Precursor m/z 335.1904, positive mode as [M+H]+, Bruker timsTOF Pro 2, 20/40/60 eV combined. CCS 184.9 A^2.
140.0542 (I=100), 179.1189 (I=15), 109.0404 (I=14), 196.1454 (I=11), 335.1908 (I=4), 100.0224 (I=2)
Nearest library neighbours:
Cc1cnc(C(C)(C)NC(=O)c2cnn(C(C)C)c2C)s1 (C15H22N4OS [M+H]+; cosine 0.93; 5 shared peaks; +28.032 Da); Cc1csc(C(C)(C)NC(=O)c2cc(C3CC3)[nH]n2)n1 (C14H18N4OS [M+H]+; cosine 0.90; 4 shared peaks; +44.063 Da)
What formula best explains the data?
C17H26N4OS
Q: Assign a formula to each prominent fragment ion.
179.1189 C10H15N2O+; 140.0542 C7H10NS+; 109.0404 C5H5N2O+
Which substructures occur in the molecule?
amide; pyrazole; thiazole
Q: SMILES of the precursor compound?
CCC(CC)n1nc(C(=O)NC(C)(C)c2nc(C)cs2)cc1C
